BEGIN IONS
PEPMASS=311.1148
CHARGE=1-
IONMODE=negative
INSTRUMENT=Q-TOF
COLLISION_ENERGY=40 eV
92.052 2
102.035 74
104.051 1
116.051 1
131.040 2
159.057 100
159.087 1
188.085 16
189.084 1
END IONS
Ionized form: [M-H]-
Which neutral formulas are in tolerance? C16H16N4O3 (-0.5 ppm), C13H20ClF3N2O (+1.4 ppm), C10H21ClN4O5 (+6.5 ppm), C12H20N6S2 (+9.6 ppm); 41 CHNOPSFCl formulas within 10 ppm
What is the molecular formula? C16H16N4O3
Label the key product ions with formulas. 188.085 C10H10N3O-; 159.057 C9H7N2O-
Degree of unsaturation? 11
Structure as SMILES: Cn1c(CNC(=O)NCc2ccco2)nc2ccccc2c1=O
